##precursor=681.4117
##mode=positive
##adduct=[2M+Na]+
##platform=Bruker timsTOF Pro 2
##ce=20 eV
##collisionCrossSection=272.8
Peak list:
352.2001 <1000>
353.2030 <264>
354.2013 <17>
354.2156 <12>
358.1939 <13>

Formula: C19H27N3O2
Which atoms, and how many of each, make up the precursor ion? C38H54N6NaO4+
